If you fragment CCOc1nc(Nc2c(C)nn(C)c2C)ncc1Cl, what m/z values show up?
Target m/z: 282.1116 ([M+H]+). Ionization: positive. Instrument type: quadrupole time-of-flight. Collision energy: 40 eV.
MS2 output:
M/Z:
109.0763, 237.0542, 196.0276, 134.0717, 254.0806, 151.0982, 182.0119, 223.0381, 149.0831, 201.0774, 184.0277, 206.0120, 128.9855, 208.0277, 103.9900, 146.0119, 172.0280, 198.0312, 158.0119, 239.0567
Abundance:
100, 29, 25, 24, 18, 16, 12, 11, 9, 7, 7, 7, 7, 6, 6, 5, 5, 5, 5, 5
assignment:
C6H9N2+, C10H10ClN4O+, -, -, C10H13ClN5O+, -, -, C9H8ClN4O+, -, C10H9N4O+, -, -, C4H2ClN2O+, -, -, C4H5ClN3O+, C6H7ClN3O+, -, C5H5ClN3O+, C9H10ClN5O+
